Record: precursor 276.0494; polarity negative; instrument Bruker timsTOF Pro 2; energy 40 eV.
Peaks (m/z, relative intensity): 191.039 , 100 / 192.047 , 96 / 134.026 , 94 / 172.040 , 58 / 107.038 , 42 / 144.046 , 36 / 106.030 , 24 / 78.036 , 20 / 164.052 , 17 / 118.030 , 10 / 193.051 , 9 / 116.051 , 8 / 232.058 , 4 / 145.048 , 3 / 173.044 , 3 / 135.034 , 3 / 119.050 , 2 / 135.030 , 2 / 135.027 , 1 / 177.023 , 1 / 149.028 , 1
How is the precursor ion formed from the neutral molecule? [M-H]-. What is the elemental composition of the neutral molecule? C11H10F3NO4. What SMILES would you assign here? CC(C(=O)Nc1ccc(O)c(C(=O)O)c1)C(F)(F)F.
